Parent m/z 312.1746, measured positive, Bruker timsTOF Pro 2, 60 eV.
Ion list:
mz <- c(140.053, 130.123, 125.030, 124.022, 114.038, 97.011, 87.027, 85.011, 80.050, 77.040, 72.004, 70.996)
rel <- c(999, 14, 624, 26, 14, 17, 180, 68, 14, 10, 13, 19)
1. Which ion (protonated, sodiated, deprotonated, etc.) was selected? [M+H]+
2. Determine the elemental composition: C15H25N3O2S
3. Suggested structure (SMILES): CCc1cnc(C(C)NC(=O)N2CCOC(C)(CC)C2)s1
